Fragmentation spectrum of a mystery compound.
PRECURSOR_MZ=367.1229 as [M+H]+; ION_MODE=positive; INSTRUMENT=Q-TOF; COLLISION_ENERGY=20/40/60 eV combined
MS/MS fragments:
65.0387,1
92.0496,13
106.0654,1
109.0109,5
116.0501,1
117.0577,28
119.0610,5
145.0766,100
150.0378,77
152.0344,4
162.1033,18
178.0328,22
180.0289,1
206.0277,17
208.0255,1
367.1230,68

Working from [M+H]+: M = 367.1229 - 1.0073 = 366.1156 Da.
Of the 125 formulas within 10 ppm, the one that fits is C19H18N4O2S (+1.6 ppm, RDBE 13).
Fragment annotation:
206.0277 C10H8NO2S+, loss of C9H11N3
178.0328 C9H8NOS+, loss of C10H11N3O
162.1033 C9H12N3+, loss of C10H7NO2S
150.0378 C8H8NS+, loss of C11H11N3O2
145.0766 C9H9N2+, loss of C10H10N2O2S
119.0610 C7H7N2+, loss of C12H12N2O2S
117.0577 C8H7N+, loss of C11H12N3O2S
109.0109 C6H5S+, loss of C13H14N4O2
92.0496 C6H6N+, loss of C13H13N3O2S
Parts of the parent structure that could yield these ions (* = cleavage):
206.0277 *C(=O)CN1C(=O)CSc2ccccc21
178.0328 *CN1C(=O)CSc2ccccc21
162.1033 *NC(C)c1nc2ccccc2[nH]1
145.0766 *C(C)c1nc2ccccc2[nH]1
Answer: C19H18N4O2S, CC(NC(=O)CN1C(=O)CSc2ccccc21)c1nc2ccccc2[nH]1
